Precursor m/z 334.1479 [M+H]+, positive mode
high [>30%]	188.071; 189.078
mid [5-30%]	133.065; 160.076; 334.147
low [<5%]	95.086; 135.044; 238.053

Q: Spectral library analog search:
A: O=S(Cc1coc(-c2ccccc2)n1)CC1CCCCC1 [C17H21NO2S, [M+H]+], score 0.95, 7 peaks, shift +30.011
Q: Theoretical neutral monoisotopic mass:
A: 333.1399
Q: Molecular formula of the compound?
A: C18H23NO3S
Q: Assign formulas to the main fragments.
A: 189.078 C11H11NO2+, 188.071 C11H10NO2+, 160.076 C10H10NO+
Q: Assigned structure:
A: COc1ccc(-c2nc(CS(=O)CC3CCCCC3)co2)cc1
Q: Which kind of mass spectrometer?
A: Bruker timsTOF Pro 2
Q: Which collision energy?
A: 20 eV
Q: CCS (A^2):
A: 183.9
